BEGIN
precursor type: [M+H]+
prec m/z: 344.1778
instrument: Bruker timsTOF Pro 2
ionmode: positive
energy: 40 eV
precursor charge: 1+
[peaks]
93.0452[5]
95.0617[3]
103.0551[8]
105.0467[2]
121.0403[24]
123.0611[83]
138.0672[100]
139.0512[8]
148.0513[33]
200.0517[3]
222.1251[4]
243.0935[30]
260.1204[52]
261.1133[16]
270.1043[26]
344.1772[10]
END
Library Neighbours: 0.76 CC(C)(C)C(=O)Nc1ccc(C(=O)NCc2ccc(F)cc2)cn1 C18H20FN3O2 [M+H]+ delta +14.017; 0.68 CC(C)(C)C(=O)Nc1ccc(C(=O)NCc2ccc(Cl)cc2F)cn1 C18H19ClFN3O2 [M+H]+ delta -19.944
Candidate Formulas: C19H22FN3O2 (+2.7 ppm), C14H28F2NO4P (-5.5 ppm), C14H31ClNO4P (+7.6 ppm), C14H25N5O3S (+7.9 ppm), C10H26ClN7O4 (-8.6 ppm); 44 CHNOPSFCl formulas within 10 ppm
Formula: C19H22FN3O2
Name: 6-(2,2-dimethylpropanamido)-N-[(1R)-1-(4-fluorophenyl)ethyl]pyridine-3-carboxamide
Smiles: CC(NC(=O)c1ccc(NC(=O)C(C)(C)C)nc1)c1ccc(F)cc1
